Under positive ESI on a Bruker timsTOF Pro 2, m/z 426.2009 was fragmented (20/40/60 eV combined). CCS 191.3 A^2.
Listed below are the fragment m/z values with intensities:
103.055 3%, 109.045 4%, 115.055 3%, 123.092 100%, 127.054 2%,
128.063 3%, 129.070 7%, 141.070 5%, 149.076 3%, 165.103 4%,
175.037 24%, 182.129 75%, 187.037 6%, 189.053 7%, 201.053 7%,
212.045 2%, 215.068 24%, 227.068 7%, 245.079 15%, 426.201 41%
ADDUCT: [M+H]+
FORMULA: C21H26F3N3O3
GROUPS: amide, benzene ring, pyrazole, trifluoromethyl
SMILES: Cc1n[nH]c(C)c1C(C)CC(=O)NC1(c2cccc(OC(F)(F)F)c2)CCOCC1
NAME: 3-(3,5-dimethyl-1H-pyrazol-4-yl)-N-{4-[3-(trifluoromethoxy)phenyl]oxan-4-yl}butanamide
